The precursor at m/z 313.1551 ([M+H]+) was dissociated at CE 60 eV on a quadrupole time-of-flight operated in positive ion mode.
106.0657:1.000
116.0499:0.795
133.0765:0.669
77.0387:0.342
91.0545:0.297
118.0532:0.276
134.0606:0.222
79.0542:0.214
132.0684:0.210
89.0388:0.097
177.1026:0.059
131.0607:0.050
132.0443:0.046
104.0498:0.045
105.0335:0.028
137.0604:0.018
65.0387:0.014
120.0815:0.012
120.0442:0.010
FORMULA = C18H20N2O3
PRECURSOR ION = C18H21N2O3+
GROUPS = amide, methoxy, aniline nitrogen, benzene ring
SMILES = CNc1ccccc1C(=O)N1CCOc2cc(OC)ccc2C1
